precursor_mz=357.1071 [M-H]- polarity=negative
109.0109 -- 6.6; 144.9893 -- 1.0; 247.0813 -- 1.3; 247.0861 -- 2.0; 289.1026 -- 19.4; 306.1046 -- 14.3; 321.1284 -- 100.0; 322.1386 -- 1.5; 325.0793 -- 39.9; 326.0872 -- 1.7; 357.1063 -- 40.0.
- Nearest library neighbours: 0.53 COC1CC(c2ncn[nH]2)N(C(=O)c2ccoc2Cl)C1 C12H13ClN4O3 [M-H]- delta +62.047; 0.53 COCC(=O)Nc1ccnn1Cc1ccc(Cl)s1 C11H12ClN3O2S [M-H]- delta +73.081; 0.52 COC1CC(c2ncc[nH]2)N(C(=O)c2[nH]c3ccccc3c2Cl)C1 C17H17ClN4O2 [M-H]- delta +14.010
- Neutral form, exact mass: 358.1118
- So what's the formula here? C16H23ClN2O3S
- Which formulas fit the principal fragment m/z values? 325.0793 C15H18ClN2O2S-, 321.1284 C16H21N2O3S-, 306.1046 C15H18N2O3S-, 109.0109 C6H5S-
- Which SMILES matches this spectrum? COCCC(=O)N1CCC(NC(=O)C(C)c2ccc(Cl)s2)CC1
- Which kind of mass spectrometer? Bruker timsTOF Pro 2
- CE: 20 eV
- CCS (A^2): 201.0
